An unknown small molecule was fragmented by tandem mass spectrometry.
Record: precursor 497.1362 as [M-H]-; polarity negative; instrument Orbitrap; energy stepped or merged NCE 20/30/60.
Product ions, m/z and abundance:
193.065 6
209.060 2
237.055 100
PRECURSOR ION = C28H21N2O7-
FRAGMENTS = 237.055 C15H9O3-, 193.065 C14H9O-
FORMULA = C28H22N2O7
RDBE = 19
CLASS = Phenylpropanoids and polyketides > Neoflavonoids > Neoflavones
NAME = EiM07-29406
SMILES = O=C(COc1ccc2c(-c3ccccc3)cc(=O)oc2c1)NC(Cc1c[nH]c2ccc(O)cc12)C(=O)O
